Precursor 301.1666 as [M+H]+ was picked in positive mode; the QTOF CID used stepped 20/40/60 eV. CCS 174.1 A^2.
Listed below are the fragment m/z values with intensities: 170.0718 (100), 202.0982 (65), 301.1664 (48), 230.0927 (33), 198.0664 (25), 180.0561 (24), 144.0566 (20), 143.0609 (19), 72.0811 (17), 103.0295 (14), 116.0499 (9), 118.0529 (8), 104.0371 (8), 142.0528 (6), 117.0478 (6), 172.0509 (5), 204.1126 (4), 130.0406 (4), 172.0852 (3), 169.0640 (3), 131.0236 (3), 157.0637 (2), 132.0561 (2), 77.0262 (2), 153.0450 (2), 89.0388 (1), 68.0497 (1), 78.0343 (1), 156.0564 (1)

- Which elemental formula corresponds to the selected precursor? C16H21N4O2+
- Give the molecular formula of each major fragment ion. 230.0927 C12H12N3O2+; 202.0982 C11H12N3O+; 198.0664 C11H8N3O+; 180.0561 C11H6N3+; 170.0718 C10H8N3+; 144.0566 C8H6N3+; 143.0609 C9H7N2+; 72.0811 C4H10N+
- Which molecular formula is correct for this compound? C16H20N4O2
- Structure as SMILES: COC1CC(C(=O)N2CCCC2)N(c2ccc(C#N)nc2)C1
